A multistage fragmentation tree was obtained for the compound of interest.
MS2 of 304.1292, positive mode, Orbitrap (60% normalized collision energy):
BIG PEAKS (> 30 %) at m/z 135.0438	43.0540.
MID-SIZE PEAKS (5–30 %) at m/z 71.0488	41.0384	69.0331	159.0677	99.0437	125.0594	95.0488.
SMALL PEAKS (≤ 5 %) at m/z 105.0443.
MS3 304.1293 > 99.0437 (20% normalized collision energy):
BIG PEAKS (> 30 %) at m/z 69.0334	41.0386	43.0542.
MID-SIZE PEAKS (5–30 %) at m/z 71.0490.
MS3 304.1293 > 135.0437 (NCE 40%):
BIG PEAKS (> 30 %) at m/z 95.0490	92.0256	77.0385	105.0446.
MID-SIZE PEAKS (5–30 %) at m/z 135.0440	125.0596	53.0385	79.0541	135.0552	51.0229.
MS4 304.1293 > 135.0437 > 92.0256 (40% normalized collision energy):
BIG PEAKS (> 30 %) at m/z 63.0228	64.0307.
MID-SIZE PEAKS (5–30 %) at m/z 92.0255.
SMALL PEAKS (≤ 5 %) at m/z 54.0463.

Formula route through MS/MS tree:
C15H18N3O4+ -(C10H11N3O2)-> C5H7O2+
State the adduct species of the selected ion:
[M+H]+
Elemental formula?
C15H17N3O4
Translate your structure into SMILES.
COc1ccc(-c2nc(CNC(=O)C3CCOC3)no2)cc1
State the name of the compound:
N-{[5-(4-METHOXYPHENYL)-1,2,4-OXADIAZOL-3-YL]METHYL}OXOLANE-3-CARBOXAMIDE
